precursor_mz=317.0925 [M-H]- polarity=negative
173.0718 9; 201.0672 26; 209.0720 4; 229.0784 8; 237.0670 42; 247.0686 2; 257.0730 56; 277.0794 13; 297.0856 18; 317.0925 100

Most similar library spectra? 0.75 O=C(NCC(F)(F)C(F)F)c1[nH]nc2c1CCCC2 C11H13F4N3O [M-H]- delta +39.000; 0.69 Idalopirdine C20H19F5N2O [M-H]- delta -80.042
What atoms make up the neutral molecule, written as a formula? C14H14F4N2O2
Which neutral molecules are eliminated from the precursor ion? FH (hydrogen fluoride) to 297.0856
Top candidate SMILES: CCc1ccc2nc(COCC(F)(F)C(F)F)[nH]c(=O)c2c1
Name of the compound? 6-ethyl-2-[(2,2,3,3-tetrafluoropropoxy)methyl]-3,4-dihydroquinazolin-4-one
Instrument: Bruker timsTOF Pro 2
Which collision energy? 20 eV
Collision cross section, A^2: 167.4
